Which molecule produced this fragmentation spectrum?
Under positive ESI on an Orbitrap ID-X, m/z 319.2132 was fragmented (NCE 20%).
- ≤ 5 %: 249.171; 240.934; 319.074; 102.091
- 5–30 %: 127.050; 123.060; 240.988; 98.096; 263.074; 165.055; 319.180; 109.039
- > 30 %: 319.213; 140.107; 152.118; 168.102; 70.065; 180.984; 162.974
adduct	[M+H]+
precursor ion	C17H27N4O2+
diagnostic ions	70.065 = pyrrolinium (proline/pyrrolidine immonium)
formula	C17H26N4O2
rdbe	7
groups	amide; pyrrolidine; imidazole
smiles	c1cnc(C2CCN(C(=O)C3CCCN3C(=O)CCC)C2)n1C
